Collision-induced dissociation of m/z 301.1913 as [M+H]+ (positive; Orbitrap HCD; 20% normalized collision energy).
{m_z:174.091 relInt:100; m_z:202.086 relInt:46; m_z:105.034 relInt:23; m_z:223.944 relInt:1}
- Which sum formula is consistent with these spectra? C18H24N2O2
- Write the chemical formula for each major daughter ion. 202.086 C12H12NO2+; 174.091 C11H12NO+; 105.034 C7H5O+
- Connectivity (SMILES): C1(C(=O)N2CCC(C)CC2)CCCN1C(=O)c1ccccc1
